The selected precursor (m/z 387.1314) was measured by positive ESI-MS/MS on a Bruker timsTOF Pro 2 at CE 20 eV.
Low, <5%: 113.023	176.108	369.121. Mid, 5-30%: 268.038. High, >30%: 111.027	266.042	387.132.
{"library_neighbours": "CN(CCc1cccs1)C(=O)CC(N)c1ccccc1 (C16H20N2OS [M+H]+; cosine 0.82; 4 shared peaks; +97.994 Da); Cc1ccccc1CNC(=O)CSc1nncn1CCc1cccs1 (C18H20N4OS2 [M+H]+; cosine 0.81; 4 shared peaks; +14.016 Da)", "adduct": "[M+H]+", "neutral_mass": "386.1235", "formula": "C19H22N4OS2", "smiles": "CCc1ccc(NC(=O)C(C)Sc2nncn2CCc2cccs2)cc1", "name": "N-(4-ethylphenyl)-2-({4-[2-(thiophen-2-yl)ethyl]-4H-1,2,4-triazol-3-yl}sulfanyl)propanamide"}
